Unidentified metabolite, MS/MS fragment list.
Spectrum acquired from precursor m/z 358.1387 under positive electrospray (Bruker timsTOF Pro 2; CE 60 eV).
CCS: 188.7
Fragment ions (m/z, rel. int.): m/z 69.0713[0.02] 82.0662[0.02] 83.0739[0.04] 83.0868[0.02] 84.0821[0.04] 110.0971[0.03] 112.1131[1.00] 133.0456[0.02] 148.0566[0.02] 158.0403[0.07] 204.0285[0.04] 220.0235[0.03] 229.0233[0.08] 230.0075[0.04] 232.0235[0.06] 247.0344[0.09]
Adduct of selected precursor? [M+H]+. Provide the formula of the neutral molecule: C19H20FN3OS. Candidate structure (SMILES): CC1CCCN(Cc2nc3cc(-c4ccc(F)cc4)sc3c(=O)[nH]2)C1.
